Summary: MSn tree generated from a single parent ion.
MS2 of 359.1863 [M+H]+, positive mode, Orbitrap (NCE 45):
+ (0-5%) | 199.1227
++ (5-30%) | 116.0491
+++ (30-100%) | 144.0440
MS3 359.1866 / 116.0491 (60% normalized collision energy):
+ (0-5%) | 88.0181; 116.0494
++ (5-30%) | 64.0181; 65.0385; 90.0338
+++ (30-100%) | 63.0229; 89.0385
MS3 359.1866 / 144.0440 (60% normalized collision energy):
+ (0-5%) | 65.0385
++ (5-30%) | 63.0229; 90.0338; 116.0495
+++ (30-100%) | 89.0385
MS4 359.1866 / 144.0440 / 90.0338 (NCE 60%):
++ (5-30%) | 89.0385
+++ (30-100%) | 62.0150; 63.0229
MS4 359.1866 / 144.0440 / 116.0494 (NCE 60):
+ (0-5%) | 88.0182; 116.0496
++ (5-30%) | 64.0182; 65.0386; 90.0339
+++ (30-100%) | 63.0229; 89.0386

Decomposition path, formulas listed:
C22H23N4O+, minus C14H17N3O gives C8H6N+
C22H23N4O+, minus C13H17N3 gives C9H6NO+, minus C3H2O gives C6H4N+
C22H23N4O+, minus C13H17N3 gives C9H6NO+, minus CO gives C8H6N+
- Elemental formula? C22H22N4O
- Top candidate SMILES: Cc1cc(C#N)ccc1C(=O)N1CCC(Cc2nc3ccccc3[nH]2)CC1
